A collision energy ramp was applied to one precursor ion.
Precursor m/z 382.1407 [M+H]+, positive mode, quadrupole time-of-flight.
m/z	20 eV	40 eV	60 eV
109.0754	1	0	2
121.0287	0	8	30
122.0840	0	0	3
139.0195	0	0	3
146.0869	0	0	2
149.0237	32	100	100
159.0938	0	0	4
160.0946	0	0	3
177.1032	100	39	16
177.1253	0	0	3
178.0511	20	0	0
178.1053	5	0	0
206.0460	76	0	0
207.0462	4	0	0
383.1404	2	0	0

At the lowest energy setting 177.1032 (C10H13N2O+) is the base peak; at the highest, 149.0237 (C8H5O3+) is.
Formula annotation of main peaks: 206.0460 C10H8NO4+, 178.0511 C9H8NO3+, 177.1032 C10H13N2O+, 149.0237 C8H5O3+, 121.0287 C7H5O2+
Formula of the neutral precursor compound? C20H19N3O5
2D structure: O=C(CNC(=O)c1ccc2c(c1)OCO2)Nc1cccc(N2CCCC2=O)c1
